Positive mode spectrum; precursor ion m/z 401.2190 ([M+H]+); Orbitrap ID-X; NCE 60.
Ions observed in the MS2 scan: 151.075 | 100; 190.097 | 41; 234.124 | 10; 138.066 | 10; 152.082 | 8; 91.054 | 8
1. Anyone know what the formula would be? C21H28N4O4
2. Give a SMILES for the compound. COc1cc(CNC(=O)CC2CCN(c3ccnc(OC)n3)CC2)cc(OC)c1
3. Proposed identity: N-[(3,5-DIMETHOXYPHENYL)METHYL]-2-[1-(2-METHOXYPYRIMIDIN-4-YL)PIPERIDIN-4-YL]ACETAMIDE
